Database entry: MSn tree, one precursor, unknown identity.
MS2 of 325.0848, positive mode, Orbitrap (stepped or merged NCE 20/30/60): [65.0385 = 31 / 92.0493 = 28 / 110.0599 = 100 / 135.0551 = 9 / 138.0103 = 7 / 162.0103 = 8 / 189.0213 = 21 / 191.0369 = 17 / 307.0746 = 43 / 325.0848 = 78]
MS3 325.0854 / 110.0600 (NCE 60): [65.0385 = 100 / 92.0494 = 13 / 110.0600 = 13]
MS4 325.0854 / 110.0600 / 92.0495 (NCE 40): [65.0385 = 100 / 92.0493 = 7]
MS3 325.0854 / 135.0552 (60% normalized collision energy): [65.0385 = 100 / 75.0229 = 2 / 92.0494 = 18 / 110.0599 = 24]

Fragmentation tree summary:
C17H14ClN4O+, minus C10H7ClN2 gives C7H7N2O+
Adduct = [M+H]+
Formula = C17H13ClN4O
Smiles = c1cccc(CNC(=O)c2ccnc(-c3ccc(Cl)cc3)n2)n1
